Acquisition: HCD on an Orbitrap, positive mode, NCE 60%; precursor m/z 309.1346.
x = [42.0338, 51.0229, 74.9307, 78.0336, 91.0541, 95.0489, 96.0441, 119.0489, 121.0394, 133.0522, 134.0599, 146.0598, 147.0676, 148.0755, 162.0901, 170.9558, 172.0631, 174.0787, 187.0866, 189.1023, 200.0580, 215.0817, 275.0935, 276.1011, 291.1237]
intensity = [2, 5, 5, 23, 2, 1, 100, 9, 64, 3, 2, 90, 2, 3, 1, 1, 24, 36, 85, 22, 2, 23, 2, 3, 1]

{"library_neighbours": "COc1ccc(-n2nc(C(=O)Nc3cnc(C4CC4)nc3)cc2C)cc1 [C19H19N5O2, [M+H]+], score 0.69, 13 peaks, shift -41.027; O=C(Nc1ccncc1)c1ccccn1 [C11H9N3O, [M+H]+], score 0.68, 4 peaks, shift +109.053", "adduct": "[M+H]+", "neutral_mass": "308.1273", "candidate_formulas": "C17H16N4O2 (0.0 ppm), C8H18FN8O2P (-0.4 ppm), C9H17F5N4O2 (+0.5 ppm), C9H20N6O4S (+2.1 ppm); 19 CHNOPSFCl formulas within 5 ppm", "formula": "C17H16N4O2", "fragments": "187.0866 C11H11N2O+; 174.0787 C10H10N2O+; 172.0631 C10H8N2O+; 121.0394 C6H5N2O+; 78.0336 C5H4N+", "smiles": "COc1ccc(-c2cc(C(=O)Nc3ccccn3)n(C)n2)cc1", "name": "EiM08-38451"}
